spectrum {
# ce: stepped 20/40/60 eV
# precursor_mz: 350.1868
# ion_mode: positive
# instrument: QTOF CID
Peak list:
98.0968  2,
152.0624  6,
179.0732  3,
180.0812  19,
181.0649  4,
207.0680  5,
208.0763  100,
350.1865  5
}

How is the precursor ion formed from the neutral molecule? [M+H]+. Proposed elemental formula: C21H23N3O2. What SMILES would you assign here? O=C(CN(CC)C1CC1)NC(c1cccnc1)c1cc2ccccc2o1.
